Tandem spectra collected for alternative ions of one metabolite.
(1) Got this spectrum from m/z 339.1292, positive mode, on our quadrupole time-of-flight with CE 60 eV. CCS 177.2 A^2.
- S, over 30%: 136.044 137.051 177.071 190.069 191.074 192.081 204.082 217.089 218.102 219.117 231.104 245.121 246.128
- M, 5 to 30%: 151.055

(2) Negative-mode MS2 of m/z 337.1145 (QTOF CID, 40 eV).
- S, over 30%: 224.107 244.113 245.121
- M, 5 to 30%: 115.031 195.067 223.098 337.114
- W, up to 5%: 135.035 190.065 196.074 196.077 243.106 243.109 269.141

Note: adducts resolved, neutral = 338.1219 from 339.1292 as [M+H]+; 338.1218 from 337.1145 as [M-H]-.
1. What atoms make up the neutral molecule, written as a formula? C15H19FN4O2S
2. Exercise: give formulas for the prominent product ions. from the [M+H]+ precursor, 245.121 C13H14FN4+, 231.104 C12H12FN4+, 217.089 C11H10FN4+, 191.074 C9H8FN4+
3. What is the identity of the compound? N-(2-fluoro-5-{5H,6H,7H,8H,9H-[1,2,4]triazolo[4,3-a]azepin-3-yl}phenyl)ethane-1-sulfonamide
4. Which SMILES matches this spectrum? CCS(=O)(=O)Nc1cc(-c2nnc3n2CCCCC3)ccc1F
